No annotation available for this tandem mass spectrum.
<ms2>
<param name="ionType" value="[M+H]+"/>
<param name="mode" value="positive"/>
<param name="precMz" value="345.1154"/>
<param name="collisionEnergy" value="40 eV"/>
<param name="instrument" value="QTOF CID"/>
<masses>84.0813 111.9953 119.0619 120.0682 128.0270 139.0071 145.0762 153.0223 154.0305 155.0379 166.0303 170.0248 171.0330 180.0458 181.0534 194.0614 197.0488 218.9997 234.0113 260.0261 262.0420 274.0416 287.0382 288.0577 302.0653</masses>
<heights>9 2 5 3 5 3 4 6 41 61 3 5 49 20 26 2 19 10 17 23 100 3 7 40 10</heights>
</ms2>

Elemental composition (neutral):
C14H21ClN4O2S
Enter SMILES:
CCNc1ncc(S(=O)(=O)N2CCN(C3CC3)CC2)cc1Cl
